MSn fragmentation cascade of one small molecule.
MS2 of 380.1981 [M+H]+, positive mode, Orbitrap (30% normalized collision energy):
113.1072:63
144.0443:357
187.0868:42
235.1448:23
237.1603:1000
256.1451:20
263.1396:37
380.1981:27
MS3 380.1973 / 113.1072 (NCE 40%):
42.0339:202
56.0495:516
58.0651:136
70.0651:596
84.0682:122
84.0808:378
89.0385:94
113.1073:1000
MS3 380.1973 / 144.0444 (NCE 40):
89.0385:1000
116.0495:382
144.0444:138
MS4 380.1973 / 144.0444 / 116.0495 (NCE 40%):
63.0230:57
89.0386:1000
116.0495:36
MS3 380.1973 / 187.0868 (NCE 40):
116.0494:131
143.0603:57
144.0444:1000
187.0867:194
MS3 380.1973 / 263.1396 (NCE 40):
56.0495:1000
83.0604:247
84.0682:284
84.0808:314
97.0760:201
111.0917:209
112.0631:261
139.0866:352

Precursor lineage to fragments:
C22H26N3O3+, minus C16H13NO3 gives C6H13N2+
C22H26N3O3+, minus C13H20N2O2 gives C9H6NO+, minus CO gives C8H6N+
C22H26N3O3+, minus C11H15NO2 gives C11H11N2O+
C22H26N3O3+, minus C8H7N gives C14H19N2O3+
Q: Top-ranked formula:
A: C22H25N3O3
Q: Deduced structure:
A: COc1ccc(OCCN2CCN(C(=O)c3cc4ccccc4[nH]3)CC2)cc1
